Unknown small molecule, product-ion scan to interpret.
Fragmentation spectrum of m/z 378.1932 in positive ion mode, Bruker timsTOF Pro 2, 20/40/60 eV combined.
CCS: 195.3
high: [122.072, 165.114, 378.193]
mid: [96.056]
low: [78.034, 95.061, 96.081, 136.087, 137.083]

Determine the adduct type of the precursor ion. [M+H]+
Assign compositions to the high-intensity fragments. 165.114 C8H13N4+, 136.087 C7H10N3+, 122.072 C6H8N3+, 96.081 C6H10N+, 96.056 C4H6N3+
Molecular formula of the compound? C21H23N5O2
SMILES: O=C(CN1CCCC(c2nnc[nH]2)C1)Nc1ccccc1Oc1ccccc1
